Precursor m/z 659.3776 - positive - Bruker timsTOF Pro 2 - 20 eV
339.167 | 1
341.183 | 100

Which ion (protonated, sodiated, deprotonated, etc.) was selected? [2M+Na]+. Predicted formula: C18H26N2O3. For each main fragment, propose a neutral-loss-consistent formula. 341.183 C18H26N2NaO3+.
